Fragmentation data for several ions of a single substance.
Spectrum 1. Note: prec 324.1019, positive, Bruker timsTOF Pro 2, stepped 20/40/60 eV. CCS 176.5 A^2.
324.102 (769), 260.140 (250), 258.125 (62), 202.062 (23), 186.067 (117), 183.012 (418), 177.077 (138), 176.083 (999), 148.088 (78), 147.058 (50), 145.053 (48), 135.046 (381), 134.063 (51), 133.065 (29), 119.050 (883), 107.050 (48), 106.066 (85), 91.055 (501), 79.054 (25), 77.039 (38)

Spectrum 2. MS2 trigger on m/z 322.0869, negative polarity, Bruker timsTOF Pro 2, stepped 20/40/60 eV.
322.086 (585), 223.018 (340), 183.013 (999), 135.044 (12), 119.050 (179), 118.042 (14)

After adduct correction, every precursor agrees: 323.0946 from 324.1019 as [M+H]+, 323.0942 from 322.0869 as [M-H]-.
Formula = C14H17N3O4S
Fragments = from the [M+H]+ precursor, 183.012 C8H7O3S+; 119.050 C8H7O+; 107.050 C7H7O+; 91.055 C7H7+; 77.039 C6H5+
Smiles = O=S(=O)(Nc1noc(C(C)(C)C)n1)c1ccc2c(c1)CCO2
